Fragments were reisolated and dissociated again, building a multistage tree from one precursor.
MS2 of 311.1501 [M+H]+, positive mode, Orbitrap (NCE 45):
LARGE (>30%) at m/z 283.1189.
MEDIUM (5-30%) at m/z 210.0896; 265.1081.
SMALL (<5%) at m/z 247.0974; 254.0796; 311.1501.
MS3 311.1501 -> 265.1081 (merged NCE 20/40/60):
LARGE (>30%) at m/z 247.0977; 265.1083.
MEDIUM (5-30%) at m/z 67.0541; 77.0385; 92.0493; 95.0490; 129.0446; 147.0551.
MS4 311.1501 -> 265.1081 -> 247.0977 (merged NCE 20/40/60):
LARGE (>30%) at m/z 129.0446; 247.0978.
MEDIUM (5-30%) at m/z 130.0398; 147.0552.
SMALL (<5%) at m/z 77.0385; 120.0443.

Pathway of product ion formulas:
C17H19N4O2+ -(C2H6O)-> C15H13N4O+ -(H2O)-> C15H11N4+
formula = C17H18N4O2
class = Azoles / Triazoles
name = ethyl 2-phenyl-7-propyl[1,2,4]triazolo[1,5-a]pyrimidine-6-carboxylate
smiles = CCCc1c(C(=O)OCC)cnc2nc(-c3ccccc3)nn12
